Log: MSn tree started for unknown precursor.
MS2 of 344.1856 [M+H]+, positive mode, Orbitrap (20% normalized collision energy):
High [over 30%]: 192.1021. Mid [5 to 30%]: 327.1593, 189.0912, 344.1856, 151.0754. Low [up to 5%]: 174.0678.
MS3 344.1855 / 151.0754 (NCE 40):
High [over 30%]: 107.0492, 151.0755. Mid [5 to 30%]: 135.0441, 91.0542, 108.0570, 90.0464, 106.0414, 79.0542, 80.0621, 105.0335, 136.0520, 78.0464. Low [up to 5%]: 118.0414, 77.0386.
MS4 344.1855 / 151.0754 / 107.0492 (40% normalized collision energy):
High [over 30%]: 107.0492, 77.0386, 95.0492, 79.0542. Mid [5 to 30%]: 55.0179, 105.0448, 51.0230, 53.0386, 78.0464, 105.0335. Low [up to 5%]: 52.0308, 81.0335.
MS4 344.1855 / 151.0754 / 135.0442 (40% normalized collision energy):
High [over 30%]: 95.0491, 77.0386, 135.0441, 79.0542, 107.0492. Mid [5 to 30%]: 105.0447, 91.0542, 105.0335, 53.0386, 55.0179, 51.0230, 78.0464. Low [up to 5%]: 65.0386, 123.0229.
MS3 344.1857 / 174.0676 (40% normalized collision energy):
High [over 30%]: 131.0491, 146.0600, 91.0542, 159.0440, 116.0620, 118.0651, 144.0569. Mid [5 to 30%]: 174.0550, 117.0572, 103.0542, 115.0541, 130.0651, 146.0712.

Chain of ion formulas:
C20H26NO4+, minus C11H15NO2 gives C9H11O2+, minus C2H4O gives C7H7O+
C20H26NO4+, minus C11H15NO2 gives C9H11O2+, minus CH4 gives C8H7O2+
C20H26NO4+, minus C9H16NO2 gives C11H10O2+
FORMULA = C20H25NO4
CLASS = Organoheterocyclic compounds > Isoquinolines and derivatives > Benzylisoquinolines
NAME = Tetrahydropapaverine
SMILES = COc1cc2c(cc1OC)CCNC2Cc1ccc(OC)c(OC)c1
